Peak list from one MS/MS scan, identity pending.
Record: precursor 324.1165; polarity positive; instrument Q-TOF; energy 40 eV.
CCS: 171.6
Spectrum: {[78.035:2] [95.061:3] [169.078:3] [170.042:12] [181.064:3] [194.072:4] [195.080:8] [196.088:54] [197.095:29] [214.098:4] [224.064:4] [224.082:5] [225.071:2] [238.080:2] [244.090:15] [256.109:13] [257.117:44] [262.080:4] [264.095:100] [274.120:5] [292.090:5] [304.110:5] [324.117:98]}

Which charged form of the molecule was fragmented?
[M+H]+
MolecularFormula:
C15H15F2N3O3
Predicted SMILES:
COC(=O)C1CCn2c(nnc2-c2cccc(OC(F)F)c2)C1
